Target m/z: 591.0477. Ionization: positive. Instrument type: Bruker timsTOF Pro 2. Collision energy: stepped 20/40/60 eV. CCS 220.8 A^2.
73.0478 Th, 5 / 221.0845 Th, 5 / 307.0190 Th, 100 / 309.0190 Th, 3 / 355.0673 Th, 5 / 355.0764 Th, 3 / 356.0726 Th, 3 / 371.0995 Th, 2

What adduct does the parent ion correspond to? [2M+Na]+. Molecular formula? C11H12N2O3S2.
